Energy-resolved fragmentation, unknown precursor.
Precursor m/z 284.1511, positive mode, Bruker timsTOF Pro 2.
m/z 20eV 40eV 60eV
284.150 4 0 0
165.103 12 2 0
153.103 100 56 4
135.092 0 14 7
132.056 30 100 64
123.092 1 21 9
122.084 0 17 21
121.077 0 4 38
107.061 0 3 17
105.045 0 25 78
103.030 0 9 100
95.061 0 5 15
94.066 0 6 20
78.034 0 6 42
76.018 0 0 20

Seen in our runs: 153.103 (C8H13N2O+) tops the low-energy scan, 103.030 (C6H3N2+) tops the high-energy scan.
Q: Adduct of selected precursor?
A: [M+H]+
Q: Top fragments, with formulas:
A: 165.103 C9H13N2O+, 153.103 C8H13N2O+, 135.092 C8H11N2+, 132.056 C7H6N3+, 123.092 C7H11N2+, 122.084 C7H10N2+, 121.077 C7H9N2+, 107.061 C6H7N2+
Q: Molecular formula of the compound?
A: C15H17N5O
Q: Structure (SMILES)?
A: Cn1nccc1C1OCCC1CNc1ncccc1C#N
